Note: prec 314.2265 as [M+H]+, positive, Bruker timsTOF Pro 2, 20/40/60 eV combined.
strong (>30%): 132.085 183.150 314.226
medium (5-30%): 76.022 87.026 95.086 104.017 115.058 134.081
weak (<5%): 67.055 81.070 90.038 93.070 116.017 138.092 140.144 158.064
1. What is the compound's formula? C16H31N3OS
2. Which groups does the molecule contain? tertiary amine, urea, thioether
3. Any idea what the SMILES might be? CC1CCSCCN1C(=O)NC1CCC(CN(C)C)CC1
